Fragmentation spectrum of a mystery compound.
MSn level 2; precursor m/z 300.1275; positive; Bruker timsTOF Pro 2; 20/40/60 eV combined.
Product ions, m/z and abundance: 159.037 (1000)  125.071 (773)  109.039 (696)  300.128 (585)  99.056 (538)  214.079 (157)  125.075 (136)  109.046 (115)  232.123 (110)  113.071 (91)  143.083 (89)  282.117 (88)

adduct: [M+H]+
formula: C12H15F2N5O2
smiles: c1(C)cc(C(=O)N2CC(N3CCNC3=O)C2)nn1C(F)F
